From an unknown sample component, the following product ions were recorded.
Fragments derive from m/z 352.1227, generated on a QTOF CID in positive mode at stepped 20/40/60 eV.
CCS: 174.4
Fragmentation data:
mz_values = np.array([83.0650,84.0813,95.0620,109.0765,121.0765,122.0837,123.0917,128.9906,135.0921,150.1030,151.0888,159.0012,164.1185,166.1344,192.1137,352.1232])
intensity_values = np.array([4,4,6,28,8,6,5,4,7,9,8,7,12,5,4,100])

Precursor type [M+H]+; M(neutral) = 352.1227 - 1.0073 = 351.1154 Da.
Mass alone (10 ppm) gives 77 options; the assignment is C17H19ClFN3O2, error +1.3 ppm, RDBE 9.
What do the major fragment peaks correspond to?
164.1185 C9H14N3+, loss of C8H6ClFO2
159.0012 C7H5ClFO+, loss of C10H15N3O
150.1030 C8H12N3+, loss of C9H8ClFO2
121.0765 C7H9N2+, loss of C10H11ClFNO2
109.0765 C6H9N2+, loss of C11H11ClFNO2
Substructure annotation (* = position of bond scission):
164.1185 *N1CCC(c2cnn(C)c2)CC1
159.0012 *COc1ccc(F)c(Cl)c1
150.1030 *N1CCC(c2cnn(*)c2)CC1
The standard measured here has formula C17H19ClFN3O2 and structure c1c(C2CCN(C(=O)COc3ccc(F)c(Cl)c3)CC2)cnn1C.
